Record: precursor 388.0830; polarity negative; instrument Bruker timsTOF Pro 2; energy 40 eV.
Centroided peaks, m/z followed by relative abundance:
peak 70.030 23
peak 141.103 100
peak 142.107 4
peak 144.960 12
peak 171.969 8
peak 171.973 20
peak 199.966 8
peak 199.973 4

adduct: [M+HCOO]-
neutral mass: 343.0854
precursor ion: C16H20Cl2N3O4-
fragments: 199.966 C8H4Cl2NO-, 171.973 C7H4Cl2N-, 144.960 C6H3Cl2-, 141.103 C7H13N2O-, 70.030 C3H4NO-
formula: C15H19Cl2N3O2
rdbe: 7
groups: lactam, urea, benzene ring, piperazine, aryl chloride
smiles: CC(C)N1CCN(C(=O)NCc2ccc(Cl)c(Cl)c2)CC1=O
